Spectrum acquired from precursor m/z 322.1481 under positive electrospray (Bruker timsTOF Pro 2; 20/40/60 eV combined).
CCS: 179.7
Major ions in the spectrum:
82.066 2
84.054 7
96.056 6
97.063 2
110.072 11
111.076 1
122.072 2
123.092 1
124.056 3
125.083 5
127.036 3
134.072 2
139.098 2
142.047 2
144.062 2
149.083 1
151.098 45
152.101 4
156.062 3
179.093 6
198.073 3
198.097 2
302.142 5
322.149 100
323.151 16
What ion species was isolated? [M+H]+. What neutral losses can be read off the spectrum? FH (hydrogen fluoride) to 302.142. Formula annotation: C15H17F2N5O. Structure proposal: FC(F)c1ccc(NC(=O)C2Cn3c(C)nnc3CN2C)cc1.
